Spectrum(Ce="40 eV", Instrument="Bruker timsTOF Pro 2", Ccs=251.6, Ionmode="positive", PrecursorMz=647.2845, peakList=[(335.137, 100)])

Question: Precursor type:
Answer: [2M+Na]+
Question: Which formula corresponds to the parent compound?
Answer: C18H20N2O3
